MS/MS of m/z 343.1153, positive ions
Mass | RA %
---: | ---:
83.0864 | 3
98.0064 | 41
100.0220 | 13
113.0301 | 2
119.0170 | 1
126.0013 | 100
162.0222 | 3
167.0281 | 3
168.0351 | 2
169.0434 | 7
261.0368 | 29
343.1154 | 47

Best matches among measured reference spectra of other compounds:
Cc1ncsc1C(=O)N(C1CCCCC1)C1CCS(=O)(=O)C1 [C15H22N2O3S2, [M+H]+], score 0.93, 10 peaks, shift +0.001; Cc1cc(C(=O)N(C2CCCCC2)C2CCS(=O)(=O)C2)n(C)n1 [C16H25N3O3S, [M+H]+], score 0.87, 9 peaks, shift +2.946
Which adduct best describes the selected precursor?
[M+H]+
Neutral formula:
C15H22N2O3S2
Report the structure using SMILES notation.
s1c(C(=O)N(C2CCCCC2)C2CCS(=O)(=O)C2)cnc1C
Proper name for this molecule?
N-cyclohexyl-N-(1,1-dioxo-1lambda6-thiolan-3-yl)-2-methyl-1,3-thiazole-5-carboxamide
Which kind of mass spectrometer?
Bruker timsTOF Pro 2
CE:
stepped 20/40/60 eV
Collision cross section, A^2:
183.9
